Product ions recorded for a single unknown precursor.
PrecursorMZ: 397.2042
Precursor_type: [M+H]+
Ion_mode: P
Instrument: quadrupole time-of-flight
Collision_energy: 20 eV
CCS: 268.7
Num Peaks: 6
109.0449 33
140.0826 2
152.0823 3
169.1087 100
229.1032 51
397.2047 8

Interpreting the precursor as [M+H]+ gives M = 397.2042 - 1.0073, i.e. 396.1969 Da.
Taking C22H25FN4O2 from the 80 candidates at 10 ppm (+1.9 ppm error, RDBE 12).
Annotated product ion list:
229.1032 C15H14FO+, loss of C7H12N4O
169.1087 C7H13N4O+, loss of C15H13FO
109.0449 C7H6F+, loss of C15H20N4O2; fluorobenzyl
Likely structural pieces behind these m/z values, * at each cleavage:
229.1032 *C(C)c1ccc(OCc2ccc(F)cc2)cc1
169.1087 *NCc1nnc2n1CCOCC2
109.0449 *Cc1ccc(F)cc1
Spectrum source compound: CC(NCc1nnc2n1CCOCC2)c1ccc(OCc2ccc(F)cc2)cc1, C22H25FN4O2.
Closely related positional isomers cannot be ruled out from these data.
